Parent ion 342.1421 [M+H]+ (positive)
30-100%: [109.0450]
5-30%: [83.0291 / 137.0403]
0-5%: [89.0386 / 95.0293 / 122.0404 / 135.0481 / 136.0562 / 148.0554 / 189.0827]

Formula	C19H17F2N3O
Fragments	137.0403 C8H6FO+, 109.0450 C7H6F+
Diagnostic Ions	109.0450 = fluorobenzyl
Groups	amide, benzene ring, pyrazole, aryl fluoride
Smiles	O=C(NCCc1ccn(-c2ccc(F)cc2)n1)c1ccc(CF)cc1
Name	4-(fluoromethyl)-N-{2-[1-(4-fluorophenyl)-1H-pyrazol-3-yl]ethyl}benzamide
Instrument	Bruker timsTOF Pro 2
Collision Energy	60 eV
Ccs	181.9
